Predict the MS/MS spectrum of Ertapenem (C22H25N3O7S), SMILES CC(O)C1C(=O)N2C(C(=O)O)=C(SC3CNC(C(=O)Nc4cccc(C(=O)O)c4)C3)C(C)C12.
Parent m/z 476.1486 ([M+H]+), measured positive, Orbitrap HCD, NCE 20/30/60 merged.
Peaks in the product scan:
Ion m/z,Relative,Annotation
68.0493,100.0,C4H6N+
70.0650,12.9,C4H8N+
100.0215,13.5,C4H6NS+
112.0216,16.9,C5H6NS+
114.0370,46.9,C5H8NS+
122.0961,13.5,C8H12N+
181.0792,15.2,C9H13N2S+
233.0919,27.1,C12H13N2O3+
